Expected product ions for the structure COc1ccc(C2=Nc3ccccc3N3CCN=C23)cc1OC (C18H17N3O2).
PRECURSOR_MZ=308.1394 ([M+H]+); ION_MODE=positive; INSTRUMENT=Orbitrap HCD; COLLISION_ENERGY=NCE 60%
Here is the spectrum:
172.0864 6 C10H10N3+
207.0786 6
214.0720 9
236.0818 5 C14H10N3O+
248.0818 5 C15H10N3O+
263.1048 6
264.0766 16 C15H10N3O2+
264.1129 28 C16H14N3O+
292.1082 100 C17H14N3O2+
293.1155 7 C17H15N3O2+
308.1392 4 C18H18N3O2+
